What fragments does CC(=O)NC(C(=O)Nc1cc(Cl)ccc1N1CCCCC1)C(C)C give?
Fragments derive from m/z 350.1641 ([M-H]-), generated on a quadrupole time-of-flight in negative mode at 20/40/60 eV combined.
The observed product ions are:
m/z 140.072=10 = C7H10NO2- / 141.023=7 = C6H6ClN2- / 151.007=8 = C7H4ClN2- / 209.085=66 = C11H14ClN2- / 308.154=53 = C16H23ClN3O- / 350.165=100 = C18H25ClN3O2-
